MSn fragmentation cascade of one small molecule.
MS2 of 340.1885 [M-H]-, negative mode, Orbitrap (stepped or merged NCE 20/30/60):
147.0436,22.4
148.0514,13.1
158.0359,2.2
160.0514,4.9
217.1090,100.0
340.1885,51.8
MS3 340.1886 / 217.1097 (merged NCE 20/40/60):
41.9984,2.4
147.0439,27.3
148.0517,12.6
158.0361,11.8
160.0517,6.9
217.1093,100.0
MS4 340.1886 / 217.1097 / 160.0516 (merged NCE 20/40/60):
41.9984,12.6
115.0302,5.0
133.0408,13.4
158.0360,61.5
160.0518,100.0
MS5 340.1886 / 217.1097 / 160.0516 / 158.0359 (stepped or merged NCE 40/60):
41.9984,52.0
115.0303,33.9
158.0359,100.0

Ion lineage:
C17H22N7O-, minus C6H9N3 gives C11H13N4O-, minus C3H7N gives C8H6N3O-, minus H2 gives C8H4N3O-
Question: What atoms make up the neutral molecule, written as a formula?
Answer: C17H23N7O
Question: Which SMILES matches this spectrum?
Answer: c1ccc(N2CCN(Cc3nc(C(C)C)n[nH]3)CC2)c2[nH]c(=O)[nH]c12
